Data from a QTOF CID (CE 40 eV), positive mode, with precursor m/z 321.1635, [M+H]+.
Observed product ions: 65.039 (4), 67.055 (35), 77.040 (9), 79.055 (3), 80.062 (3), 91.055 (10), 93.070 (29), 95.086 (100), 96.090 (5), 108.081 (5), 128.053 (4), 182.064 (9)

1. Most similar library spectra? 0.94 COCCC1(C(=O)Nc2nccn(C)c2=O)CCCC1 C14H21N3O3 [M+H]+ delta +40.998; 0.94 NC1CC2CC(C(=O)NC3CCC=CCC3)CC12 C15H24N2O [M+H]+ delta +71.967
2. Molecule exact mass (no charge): 320.1558
3. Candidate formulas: C17H24N2O2S (+1.2 ppm), C16H29ClO2S (-4.5 ppm), C19H25ClO2 (+6.0 ppm), C14H26Cl2N4 (+8.7 ppm), C14H28N2O2S2 (-9.4 ppm); 34 CHNOPSFCl formulas within 10 ppm
4. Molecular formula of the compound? C17H24N2O2S
5. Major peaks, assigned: 95.086 C7H11+; 93.070 C7H9+; 91.055 C7H7+; 77.040 C6H5+; 67.055 C5H7+
6. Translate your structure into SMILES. O=C(CSCc1noc2c1CCCC2)NC(C1CC1)C1CC1
